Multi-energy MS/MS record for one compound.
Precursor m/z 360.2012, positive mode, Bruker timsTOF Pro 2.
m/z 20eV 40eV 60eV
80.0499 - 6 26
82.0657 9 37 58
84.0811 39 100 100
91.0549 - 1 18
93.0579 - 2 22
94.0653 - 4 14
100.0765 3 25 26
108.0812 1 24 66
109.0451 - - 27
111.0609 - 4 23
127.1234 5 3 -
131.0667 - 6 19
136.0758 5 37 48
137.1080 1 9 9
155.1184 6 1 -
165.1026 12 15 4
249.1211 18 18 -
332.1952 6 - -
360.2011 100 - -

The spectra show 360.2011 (C16H25F3N5O+) as the strongest signal at low energy, with 84.0811 (C5H10N+) taking its place at high energy.
{"adduct": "[M+H]+", "formula": "C16H24F3N5O", "smiles": "Cc1c(C(=O)NC2CCCCC2C(F)(F)F)nnn1C1CCNCC1", "name": "5-methyl-1-(piperidin-4-yl)-N-[2-(trifluoromethyl)cyclohexyl]-1H-1,2,3-triazole-4-carboxamide"}
